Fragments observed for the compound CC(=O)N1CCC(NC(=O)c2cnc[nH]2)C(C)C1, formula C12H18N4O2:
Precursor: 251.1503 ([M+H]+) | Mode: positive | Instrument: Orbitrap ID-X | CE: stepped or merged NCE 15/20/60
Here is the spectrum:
251.1503:100, 98.0962:77, 140.1070:21, 69.0695:17, 113.0342:14, 70.0648:9, 95.0237:6, 56.0492:6, 157.1335:4, 112.0505:4, 209.1398:3, 124.0505:3
